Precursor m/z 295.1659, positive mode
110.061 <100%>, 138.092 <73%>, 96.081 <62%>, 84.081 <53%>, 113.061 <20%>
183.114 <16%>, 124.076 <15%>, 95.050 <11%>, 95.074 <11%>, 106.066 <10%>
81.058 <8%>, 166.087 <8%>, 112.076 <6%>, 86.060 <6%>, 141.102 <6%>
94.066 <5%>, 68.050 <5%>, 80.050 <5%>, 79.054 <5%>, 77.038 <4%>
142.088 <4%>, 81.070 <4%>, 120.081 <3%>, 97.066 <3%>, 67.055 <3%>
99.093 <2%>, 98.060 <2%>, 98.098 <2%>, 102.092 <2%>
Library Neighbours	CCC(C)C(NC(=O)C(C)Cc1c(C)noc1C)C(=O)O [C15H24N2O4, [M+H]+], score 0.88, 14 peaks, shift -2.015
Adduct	[M+H]+
Candidate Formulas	C15H22N2O4 (+2.3 ppm), C18H21F3 (-3.1 ppm), C10H23ClN6O2 (+5.2 ppm), C15H22F4O (-7.0 ppm), C14H25F2O2P (+8.8 ppm); 21 CHNOPSFCl formulas within 10 ppm
Formula	C15H22N2O4
Rdbe	6
Smiles	Cc1noc(C)c1CC(C)C(=O)NC(C)(C(=O)O)C1CC1
Instrument	Bruker timsTOF Pro 2
Collision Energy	40 eV
Ccs	166.6
